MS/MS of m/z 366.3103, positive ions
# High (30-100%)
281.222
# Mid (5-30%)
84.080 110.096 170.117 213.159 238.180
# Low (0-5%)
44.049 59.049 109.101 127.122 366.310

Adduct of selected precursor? [M+H]+. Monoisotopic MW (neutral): 365.3042. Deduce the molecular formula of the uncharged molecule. C21H39N3O2. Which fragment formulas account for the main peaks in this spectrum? 281.222 C16H29N2O2+, 238.180 C14H24NO2+, 213.159 C11H21N2O2+, 170.117 C9H16NO2+, 110.096 C7H12N+, 84.080 C5H10N+, 59.049 C3H7O+. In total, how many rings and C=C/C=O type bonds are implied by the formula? 4. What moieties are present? amide; tertiary amine; piperidine. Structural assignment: CCC(OC1CCCC1)C(=O)NCC1(N2CCCCC2)CCN(C)CC1. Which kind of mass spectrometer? Orbitrap ID-X. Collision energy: NCE 30%.
